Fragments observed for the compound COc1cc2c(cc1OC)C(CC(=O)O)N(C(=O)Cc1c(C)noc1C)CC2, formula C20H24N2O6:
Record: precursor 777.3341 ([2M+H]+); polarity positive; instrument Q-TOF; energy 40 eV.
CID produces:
# dominant, > 30 %
371.161
# intermediate, 5–30 %
329.150 208.132 191.106 235.115
# minor, ≤ 5 %
217.088 234.118
